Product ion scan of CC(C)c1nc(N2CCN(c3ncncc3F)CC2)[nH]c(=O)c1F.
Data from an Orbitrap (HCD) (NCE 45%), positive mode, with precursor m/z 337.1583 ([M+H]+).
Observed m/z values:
113.0504:4[C5H6FN2+] 114.0458:3[C4H5FN3+] 140.0614:100[C6H7FN3+] 183.0799:3 198.1033:41[C9H13FN3O+] 224.1191:18[C11H15FN3O+] 225.1144:4[C10H14FN4O+] 337.1580:7[C15H19F2N6O+]
